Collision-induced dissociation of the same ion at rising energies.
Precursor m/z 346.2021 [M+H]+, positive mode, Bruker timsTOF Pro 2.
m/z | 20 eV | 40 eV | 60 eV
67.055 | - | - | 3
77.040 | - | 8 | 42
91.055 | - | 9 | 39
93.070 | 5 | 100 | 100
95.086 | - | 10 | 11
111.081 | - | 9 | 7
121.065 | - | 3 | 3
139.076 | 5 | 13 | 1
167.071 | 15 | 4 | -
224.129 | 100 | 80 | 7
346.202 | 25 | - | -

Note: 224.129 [C12H18NO3+] is the top peak at low CE, replaced by 93.070 [C7H9+] once the energy is high.
Fragments	224.129 C12H18NO3+; 167.071 C9H11O3+; 139.076 C8H11O2+; 95.086 C7H11+; 93.070 C7H9+; 91.055 C7H7+; 77.040 C6H5+
Formula	C20H27NO4
Smiles	Cc1cccc(C)c1OCC(C)NC(=O)C12CCC(C(=O)O)(CC1)C2
